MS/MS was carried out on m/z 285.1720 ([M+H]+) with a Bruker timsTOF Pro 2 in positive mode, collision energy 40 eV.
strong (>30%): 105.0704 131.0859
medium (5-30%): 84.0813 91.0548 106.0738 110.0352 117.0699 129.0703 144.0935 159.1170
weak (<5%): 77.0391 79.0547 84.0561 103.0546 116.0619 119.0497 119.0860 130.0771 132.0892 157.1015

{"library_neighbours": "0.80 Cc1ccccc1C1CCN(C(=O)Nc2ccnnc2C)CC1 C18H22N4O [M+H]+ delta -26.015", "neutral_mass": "284.1637", "formula": "C16H20N4O", "name": "2-(4-methylphenyl)-N-(1H-pyrazol-4-yl)piperidine-1-carboxamide", "smiles": "Cc1ccc(C2CCCCN2C(=O)Nc2cn[nH]c2)cc1"}
